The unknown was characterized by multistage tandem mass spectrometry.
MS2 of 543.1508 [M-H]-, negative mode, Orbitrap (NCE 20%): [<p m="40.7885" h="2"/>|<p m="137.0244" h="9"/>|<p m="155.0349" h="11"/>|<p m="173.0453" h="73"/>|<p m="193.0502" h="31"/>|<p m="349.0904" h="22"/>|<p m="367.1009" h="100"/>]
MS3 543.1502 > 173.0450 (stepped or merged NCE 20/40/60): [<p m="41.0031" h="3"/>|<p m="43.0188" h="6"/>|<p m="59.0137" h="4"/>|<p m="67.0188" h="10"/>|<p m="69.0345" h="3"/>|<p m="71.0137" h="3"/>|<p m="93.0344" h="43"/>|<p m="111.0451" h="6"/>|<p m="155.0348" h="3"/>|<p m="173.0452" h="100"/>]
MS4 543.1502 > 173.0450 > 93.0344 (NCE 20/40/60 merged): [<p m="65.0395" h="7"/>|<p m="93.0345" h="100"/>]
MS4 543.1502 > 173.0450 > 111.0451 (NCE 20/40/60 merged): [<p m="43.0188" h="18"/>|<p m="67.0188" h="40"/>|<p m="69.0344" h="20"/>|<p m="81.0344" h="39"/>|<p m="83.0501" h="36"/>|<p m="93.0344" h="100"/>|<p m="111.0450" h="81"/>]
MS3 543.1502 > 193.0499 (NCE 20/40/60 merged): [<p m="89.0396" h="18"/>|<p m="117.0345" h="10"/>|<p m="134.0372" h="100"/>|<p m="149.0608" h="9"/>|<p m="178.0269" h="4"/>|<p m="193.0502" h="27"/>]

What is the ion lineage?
C27H27O12- -(C20H18O7)-> C7H9O5- -(CH4O4)-> C6H5O-
C27H27O12- -(C20H18O7)-> C7H9O5- -(CH2O3)-> C6H7O2-
C27H27O12- -(C17H18O8)-> C10H9O4-
1. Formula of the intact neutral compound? C27H28O12
2. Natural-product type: Shikimates and Phenylpropanoids / Phenylpropanoids (C6-C3) / Cinnamic acids and derivatives
3. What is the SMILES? COc1cc(C=CC(=O)OC2CC(O)(C(=O)O)CC(O)C2OC(=O)C=Cc2ccc(O)c(OC)c2)ccc1O
4. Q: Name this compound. 4,5-Diferuloylquinic acid
